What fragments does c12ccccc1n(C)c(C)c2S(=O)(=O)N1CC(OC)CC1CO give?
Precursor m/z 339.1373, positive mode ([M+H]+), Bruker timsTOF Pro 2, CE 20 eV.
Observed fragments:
82.065 (46), 114.092 (999), 130.087 (56), 144.081 (261), 146.097 (56), 160.076 (236), 208.044 (820), 210.041 (62), 339.138 (111)
Collision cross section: 170.2
